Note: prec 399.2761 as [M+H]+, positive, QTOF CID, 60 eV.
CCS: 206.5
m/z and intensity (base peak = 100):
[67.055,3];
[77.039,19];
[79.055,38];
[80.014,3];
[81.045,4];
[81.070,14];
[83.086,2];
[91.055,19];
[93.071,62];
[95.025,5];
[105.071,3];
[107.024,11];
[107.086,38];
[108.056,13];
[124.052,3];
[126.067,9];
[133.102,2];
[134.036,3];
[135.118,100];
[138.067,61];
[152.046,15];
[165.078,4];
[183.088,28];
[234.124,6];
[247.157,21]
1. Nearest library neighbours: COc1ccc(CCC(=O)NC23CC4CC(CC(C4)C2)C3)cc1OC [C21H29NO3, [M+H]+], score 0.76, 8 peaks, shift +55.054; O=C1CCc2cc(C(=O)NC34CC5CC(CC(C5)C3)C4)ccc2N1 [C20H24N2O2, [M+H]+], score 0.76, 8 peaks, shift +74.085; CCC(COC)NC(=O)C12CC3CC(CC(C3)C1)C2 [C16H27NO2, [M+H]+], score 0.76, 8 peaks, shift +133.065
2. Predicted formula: C23H34N4O2
3. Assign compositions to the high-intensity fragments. 138.067 C6H8N3O+, 135.118 C10H15+, 107.086 C8H11+, 93.071 C7H9+, 79.055 C6H7+
4. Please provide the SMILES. CN(C(=O)c1cnn(CC(=O)NC2CCCCC2)c1)C1C2CC3CC(C2)CC1C3
